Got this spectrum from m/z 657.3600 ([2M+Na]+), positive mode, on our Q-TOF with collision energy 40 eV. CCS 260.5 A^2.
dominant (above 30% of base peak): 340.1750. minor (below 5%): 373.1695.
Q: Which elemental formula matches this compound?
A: C16H23N5O2
Q: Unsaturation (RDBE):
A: 8
